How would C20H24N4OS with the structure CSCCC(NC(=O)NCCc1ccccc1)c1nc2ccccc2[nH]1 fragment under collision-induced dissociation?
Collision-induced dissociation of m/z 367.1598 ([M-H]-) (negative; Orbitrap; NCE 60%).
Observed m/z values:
strong (>30%): 46.9955 [CH3S-]
medium (5-30%): 220.0904 [C11H14N3S-] 172.0874 [C10H10N3-]
weak (<5%): 141.0460 [C9H5N2-]
